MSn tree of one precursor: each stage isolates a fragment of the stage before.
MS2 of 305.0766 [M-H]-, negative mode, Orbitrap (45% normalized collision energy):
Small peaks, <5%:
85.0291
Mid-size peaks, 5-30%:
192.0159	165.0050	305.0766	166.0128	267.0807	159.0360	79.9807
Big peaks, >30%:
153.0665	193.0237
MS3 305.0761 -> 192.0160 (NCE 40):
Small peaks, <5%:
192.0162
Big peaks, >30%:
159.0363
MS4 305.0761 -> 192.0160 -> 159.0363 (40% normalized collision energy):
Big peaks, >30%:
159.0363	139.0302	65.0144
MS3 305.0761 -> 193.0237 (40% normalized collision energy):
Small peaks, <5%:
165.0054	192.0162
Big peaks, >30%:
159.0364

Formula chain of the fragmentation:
C15H14FN2O2S- -(C6H9O2)-> C9H5FN2S- -(HS)-> C9H4FN2-
C15H14FN2O2S- -(C6H8O2)-> C9H6FN2S-
Formula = C15H15FN2O2S
Smiles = CC1OCCC1C(=O)Nc1ncc(-c2ccc(F)cc2)s1
